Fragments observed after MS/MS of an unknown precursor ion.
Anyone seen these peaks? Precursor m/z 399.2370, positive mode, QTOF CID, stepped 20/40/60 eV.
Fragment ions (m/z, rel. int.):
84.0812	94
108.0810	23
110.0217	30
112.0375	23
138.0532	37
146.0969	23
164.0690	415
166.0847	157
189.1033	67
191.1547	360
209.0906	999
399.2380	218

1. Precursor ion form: [M+H]+
2. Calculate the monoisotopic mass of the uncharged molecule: 398.2293
3. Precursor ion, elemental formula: C20H30F3N4O+
4. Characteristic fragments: 84.0812 = tetrahydropyridinium (piperidine type)
5. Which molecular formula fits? C20H29F3N4O
6. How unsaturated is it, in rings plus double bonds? 7
7. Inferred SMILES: CN(c1ccccc1)C1CCN(C(=O)NCC2CCN(CC(F)(F)F)C2)CC1
8. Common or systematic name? 4-[methyl(phenyl)amino]-N-{[1-(2,2,2-trifluoroethyl)pyrrolidin-3-yl]methyl}piperidine-1-carboxamide
